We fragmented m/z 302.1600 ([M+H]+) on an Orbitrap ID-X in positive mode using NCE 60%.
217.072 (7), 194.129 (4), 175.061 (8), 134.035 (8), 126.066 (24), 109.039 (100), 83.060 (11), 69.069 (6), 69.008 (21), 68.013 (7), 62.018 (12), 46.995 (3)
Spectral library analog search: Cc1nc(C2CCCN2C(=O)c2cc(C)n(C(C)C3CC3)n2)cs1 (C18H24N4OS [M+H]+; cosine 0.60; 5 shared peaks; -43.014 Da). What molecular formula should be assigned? C15H19N5O2. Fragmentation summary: 126.066 C5H8N3O+; 109.039 C5H5N2O+; 83.060 C4H7N2+. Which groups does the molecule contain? amide, pyrazole, pyrimidine. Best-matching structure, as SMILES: Cc1cc(=O)nc(-n2ncc(C(=O)NC3CCCC3)c2C)[nH]1.
